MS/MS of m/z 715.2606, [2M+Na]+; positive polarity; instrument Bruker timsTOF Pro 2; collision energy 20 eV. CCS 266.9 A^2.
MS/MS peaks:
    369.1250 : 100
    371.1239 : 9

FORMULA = C18H22N2O3S
